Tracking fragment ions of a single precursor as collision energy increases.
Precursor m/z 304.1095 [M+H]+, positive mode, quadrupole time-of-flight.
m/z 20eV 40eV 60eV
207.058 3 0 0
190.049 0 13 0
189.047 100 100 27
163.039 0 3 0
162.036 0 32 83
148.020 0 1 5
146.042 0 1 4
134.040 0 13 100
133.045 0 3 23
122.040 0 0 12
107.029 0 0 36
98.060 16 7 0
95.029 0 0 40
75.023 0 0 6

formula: C15H14FN3O3
smiles: O=C1CCC(COC(=O)c2c[nH]nc2-c2ccc(F)cc2)N1
